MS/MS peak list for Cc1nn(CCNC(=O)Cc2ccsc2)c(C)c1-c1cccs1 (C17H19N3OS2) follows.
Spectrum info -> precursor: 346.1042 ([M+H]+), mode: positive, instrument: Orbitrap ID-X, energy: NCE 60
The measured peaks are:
242.064	0.02
179.063	0.10
168.047	0.50
124.021	0.09
97.010	1.00
45.033	0.02
44.049	0.13
